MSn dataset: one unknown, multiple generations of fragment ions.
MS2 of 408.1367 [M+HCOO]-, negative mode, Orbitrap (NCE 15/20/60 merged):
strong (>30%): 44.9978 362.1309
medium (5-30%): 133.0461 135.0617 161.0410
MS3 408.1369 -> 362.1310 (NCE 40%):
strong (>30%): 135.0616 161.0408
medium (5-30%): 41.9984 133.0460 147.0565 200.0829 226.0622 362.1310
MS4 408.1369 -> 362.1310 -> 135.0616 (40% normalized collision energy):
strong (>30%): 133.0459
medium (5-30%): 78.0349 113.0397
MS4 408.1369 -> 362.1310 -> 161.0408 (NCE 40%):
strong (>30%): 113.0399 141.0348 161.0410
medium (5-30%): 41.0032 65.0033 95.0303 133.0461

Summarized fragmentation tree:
C22H19FN3O4- -(CH2O2)-> C21H17FN3O2- -(C12H9N3O2)-> C9H8F-
C22H19FN3O4- -(CH2O2)-> C21H17FN3O2- -(C11H11N3O)-> C10H6FO-
formula: C21H18FN3O2
smiles: Cc1ccnc(Oc2ccc(NC(=O)C3CC3c3ccc(F)cc3)cc2)n1
